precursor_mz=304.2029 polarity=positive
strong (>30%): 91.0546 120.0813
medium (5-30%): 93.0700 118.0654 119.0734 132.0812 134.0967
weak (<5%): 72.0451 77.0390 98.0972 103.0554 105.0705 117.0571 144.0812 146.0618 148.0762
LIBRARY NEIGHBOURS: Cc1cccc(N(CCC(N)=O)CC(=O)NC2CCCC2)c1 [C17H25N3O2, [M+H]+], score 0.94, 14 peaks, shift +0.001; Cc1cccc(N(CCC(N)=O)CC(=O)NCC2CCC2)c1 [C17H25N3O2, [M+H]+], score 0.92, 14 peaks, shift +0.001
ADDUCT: [M+H]+
CANDIDATE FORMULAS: C14H26FN3O3 (-0.6 ppm), C10H25N9S (+0.9 ppm), C17H25N3O2 (+3.1 ppm), C14H29N3O2S (-8.0 ppm); 11 CHNOPSFCl formulas within 10 ppm
FORMULA: C17H25N3O2
FRAGMENTS: 134.0967 C9H12N+, 132.0812 C9H10N+, 120.0813 C8H10N+, 119.0734 C8H9N+, 118.0654 C8H8N+, 93.0700 C7H9+, 91.0546 C7H7+, 72.0451 C3H6NO+
DIAGNOSTIC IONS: 77.0390 = phenyl
SMILES: Cc1cccc(N(CCC(N)=O)CC(=O)N(C)CC2CC2)c1
INSTRUMENT: Bruker timsTOF Pro 2
COLLISION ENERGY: 60 eV
CCS: 175.6
